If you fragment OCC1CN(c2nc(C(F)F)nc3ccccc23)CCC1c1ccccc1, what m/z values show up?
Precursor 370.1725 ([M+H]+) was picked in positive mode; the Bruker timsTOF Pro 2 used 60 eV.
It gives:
Intense, > 30 %: 208.0685 / 161.0512 / 188.0623 / 129.0451 / 91.0546 | Moderate, 5–30 %: 115.0546 / 117.0695 / 222.0842 / 129.0701 / 181.0574 / 128.0623 / 134.0404
CCS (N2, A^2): 185.9
